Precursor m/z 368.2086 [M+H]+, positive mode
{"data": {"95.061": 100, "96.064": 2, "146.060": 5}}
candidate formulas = C20H25N5O2 (+1.4 ppm), C15H26ClN9 (+3.7 ppm), C17H26F5N3 (-9.2 ppm); 35 CHNOPSFCl formulas within 10 ppm
formula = C20H25N5O2
fragments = 146.060 C9H8NO+, 95.061 C5H7N2+
smiles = Cn1cc(CN2CCCN(C(=O)CN3Cc4ccccc4C3=O)CC2)cn1
instrument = Bruker timsTOF Pro 2
collision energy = 60 eV
ccs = 184.6
